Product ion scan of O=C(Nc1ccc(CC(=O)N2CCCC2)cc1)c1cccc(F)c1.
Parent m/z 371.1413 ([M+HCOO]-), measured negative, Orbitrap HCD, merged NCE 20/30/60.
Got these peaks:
41.998 3 CNO-
44.998 4
75.023 4 C6H3-
95.030 27 C6H4F-
201.066 2
227.075 8 C14H10FNO-
229.097 9 C13H13N2O2-
325.136 100 C19H18FN2O2-
